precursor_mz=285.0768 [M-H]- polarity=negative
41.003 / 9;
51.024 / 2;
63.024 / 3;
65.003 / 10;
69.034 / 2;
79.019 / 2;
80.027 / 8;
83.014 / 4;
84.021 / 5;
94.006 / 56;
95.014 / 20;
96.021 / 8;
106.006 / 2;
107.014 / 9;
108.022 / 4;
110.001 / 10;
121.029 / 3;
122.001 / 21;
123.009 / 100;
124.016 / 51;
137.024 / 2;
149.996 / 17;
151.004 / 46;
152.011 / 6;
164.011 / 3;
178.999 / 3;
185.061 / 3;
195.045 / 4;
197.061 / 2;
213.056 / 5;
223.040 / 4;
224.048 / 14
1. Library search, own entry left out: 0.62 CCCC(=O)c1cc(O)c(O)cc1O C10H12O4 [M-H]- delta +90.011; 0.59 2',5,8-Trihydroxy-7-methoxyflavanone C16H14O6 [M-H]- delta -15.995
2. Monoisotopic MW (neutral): 286.0841
3. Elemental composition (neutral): C16H14O5
4. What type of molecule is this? Flavonoids / O-methylated flavonoids
5. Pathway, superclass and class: Shikimates and Phenylpropanoids / Flavonoids / Dihydroflavonols
6. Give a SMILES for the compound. COc1cc2c(cc1O)OC(c1ccccc1)C(O)C2=O
7. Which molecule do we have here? 7-Hydroxy-6-methoxydihydroflavonol
8. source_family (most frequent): Rhytismataceae
9. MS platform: Orbitrap ID-X
10. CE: 60% (normalized)
